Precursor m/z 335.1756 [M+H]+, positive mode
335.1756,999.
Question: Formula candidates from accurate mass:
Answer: C12H24FN6O2P (+0.3 ppm), C21H22N2O2 (+0.6 ppm), C16H25F3N2S (-2.2 ppm), C18H26ClF3 (+2.4 ppm); 21 CHNOPSFCl formulas within 5 ppm
Question: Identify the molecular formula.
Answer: C21H22N2O2
Question: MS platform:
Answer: Orbitrap ID-X
Question: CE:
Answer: NCE 20
